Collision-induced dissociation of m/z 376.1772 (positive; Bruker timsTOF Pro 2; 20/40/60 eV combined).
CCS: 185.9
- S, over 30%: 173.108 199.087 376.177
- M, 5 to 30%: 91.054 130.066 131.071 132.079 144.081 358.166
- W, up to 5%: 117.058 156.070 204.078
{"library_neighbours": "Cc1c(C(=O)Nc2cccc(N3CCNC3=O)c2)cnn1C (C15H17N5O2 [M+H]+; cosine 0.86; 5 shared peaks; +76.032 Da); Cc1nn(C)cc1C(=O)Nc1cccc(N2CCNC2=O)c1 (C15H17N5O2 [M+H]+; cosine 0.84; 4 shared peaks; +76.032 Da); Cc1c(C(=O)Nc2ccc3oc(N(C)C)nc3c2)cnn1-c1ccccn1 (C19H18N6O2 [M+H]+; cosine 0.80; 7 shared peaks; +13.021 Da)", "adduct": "[M+H]+", "formula": "C21H21N5O2", "fragments": "358.166 C21H20N5O+, 199.087 C12H11N2O+, 173.108 C11H13N2+, 130.066 C9H8N+, 91.054 C7H7+", "neutral_losses": "H2O (water) to 358.166", "smiles": "Cc1cccc(-n2ncc(C(=O)Nc3cccc(N4CCNC4=O)c3)c2C)c1"}
